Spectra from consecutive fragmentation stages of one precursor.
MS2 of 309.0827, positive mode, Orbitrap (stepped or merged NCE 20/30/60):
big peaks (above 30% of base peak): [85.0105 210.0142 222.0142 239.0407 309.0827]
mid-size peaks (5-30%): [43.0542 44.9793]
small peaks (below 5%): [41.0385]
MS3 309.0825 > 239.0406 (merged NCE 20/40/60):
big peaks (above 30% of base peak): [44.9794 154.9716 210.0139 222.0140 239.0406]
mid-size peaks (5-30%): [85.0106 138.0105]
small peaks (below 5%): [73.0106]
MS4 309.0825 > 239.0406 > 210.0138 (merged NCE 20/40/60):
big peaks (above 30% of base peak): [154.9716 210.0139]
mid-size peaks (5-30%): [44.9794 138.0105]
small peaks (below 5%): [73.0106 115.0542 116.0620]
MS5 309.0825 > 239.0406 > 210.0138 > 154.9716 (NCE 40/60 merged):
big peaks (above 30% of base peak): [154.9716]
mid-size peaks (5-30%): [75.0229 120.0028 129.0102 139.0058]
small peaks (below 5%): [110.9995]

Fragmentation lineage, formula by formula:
C15H18ClN2OS+ -(C4H6O)-> C11H12ClN2S+ -(CH3N)-> C10H9ClNS+ -(C3H5N)-> C7H4ClS+
ADDUCT	[M+H]+
FORMULA	C15H17ClN2OS
NAME	Azoramide
SMILES	CCCC(=O)NCCc1csc(-c2ccc(Cl)cc2)n1
